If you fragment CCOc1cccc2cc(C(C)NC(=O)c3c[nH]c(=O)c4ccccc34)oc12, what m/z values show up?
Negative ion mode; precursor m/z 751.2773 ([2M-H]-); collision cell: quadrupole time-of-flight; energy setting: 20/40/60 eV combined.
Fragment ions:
144.046|0.12 [C9H6NO-]
347.103|0.02 [C20H15N2O4-]
375.136|1.00 [C22H19N2O4-]
Ion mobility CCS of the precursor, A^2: 270.3
